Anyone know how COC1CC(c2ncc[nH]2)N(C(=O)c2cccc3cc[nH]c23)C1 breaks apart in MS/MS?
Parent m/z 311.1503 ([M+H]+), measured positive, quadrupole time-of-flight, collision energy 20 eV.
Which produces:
LARGE	119.061; 144.045; 311.151
MEDIUM	168.114; 217.098; 279.124
SMALL	95.061; 185.072; 212.082; 243.114
